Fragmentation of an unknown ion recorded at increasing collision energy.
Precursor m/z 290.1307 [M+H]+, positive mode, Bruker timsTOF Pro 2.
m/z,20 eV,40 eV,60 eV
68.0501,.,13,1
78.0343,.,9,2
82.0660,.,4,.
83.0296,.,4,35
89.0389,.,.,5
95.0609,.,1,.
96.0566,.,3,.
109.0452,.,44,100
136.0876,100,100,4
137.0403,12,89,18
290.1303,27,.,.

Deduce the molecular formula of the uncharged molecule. C15H16FN3O2. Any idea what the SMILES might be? Cc1cc(C(=O)OCc2nnc(C)n2C2CC2)ccc1F. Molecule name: (4-cyclopropyl-5-methyl-4H-1,2,4-triazol-3-yl)methyl 4-fluoro-3-methylbenzoate.
